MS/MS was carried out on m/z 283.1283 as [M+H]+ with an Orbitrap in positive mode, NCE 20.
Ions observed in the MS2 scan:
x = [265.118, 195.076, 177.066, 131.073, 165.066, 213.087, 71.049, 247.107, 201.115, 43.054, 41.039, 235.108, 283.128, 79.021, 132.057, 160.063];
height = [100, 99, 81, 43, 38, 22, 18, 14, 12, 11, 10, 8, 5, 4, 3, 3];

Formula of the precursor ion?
C13H19N2O5+
Write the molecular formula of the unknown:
C13H18N2O5
double_bond_equivalents:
6
Superclass/class:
Benzene and substituted derivatives
Please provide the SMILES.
c1cc(C(O)C(CO)NC(=O)C(C)C)ccc1[N+](=O)[O-]
Chemical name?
Corynecin III
